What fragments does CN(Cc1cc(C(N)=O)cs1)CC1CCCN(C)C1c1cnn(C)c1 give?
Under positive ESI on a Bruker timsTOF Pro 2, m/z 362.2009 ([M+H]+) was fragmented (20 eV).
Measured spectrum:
183.059	999
140.017	217
362.201	90
192.150	72
185.057	58
